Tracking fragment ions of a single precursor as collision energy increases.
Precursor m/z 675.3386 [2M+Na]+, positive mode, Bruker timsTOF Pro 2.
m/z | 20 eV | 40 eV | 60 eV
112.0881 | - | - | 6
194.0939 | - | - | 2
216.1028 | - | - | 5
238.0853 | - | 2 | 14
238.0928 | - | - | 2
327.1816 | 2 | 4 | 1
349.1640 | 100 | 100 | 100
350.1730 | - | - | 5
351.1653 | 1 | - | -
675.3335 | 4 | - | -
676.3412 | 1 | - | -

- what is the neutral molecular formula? C18H22N4O2
- Output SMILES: Cc1cccc(N2CC(C(=O)Nc3[nH]nc(C)c3C)CC2=O)c1C
